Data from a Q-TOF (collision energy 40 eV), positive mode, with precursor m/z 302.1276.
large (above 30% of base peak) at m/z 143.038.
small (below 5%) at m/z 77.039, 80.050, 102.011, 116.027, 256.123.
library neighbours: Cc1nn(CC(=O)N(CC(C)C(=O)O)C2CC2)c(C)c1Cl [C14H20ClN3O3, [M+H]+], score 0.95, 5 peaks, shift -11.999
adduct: [M+H]+
candidate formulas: C13H20ClN3O3 (+3.3 ppm), C11H16FN5O4 (+5.6 ppm), C7H18F2N7O2P (-8.1 ppm); 32 CHNOPSFCl formulas within 10 ppm
formula: C13H20ClN3O3
rdbe: 5
smiles: Cc1nn(CC(=O)NC(CC(C)C)C(=O)O)c(C)c1Cl
